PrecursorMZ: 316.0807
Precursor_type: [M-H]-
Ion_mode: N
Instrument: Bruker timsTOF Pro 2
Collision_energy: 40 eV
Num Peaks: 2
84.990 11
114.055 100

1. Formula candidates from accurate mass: C14H14F3NO4 (+1.5 ppm), C15H10F3N5 (-2.7 ppm), C14H17F2NO3S (-5.5 ppm), C11H18F3NO4S (-9.1 ppm), C10H10F3N7O2 (+10.0 ppm); 61 CHNOPSFCl formulas within 10 ppm
2. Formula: C14H14F3NO4
3. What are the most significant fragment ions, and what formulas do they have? 114.055 C5H8NO2-, 84.990 CF3O-
4. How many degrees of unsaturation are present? 7
5. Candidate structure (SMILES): c1cc(OC(F)(F)F)ccc1CC(=O)N1CCC(C(=O)O)C1
